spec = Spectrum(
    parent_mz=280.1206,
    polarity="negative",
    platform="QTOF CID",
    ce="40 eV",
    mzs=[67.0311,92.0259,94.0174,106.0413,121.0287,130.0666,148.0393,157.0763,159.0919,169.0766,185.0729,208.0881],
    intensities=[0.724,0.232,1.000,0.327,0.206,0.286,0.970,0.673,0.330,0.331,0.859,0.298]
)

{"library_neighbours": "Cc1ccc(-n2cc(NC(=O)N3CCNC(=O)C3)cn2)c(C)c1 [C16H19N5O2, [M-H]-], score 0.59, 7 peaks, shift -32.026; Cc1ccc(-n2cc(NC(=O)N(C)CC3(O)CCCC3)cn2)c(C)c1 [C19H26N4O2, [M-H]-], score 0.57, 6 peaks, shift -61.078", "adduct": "[M-H]-", "candidate_formulas": "C15H15N5O (+0.8 ppm), C12H24FNOS2 (-1.6 ppm), C14H19NO5 (+5.5 ppm); 18 CHNOPSFCl formulas within 10 ppm", "formula": "C15H15N5O", "smiles": "Cc1ccc(-n2cc(NC(=O)c3cc[nH]n3)cn2)c(C)c1"}
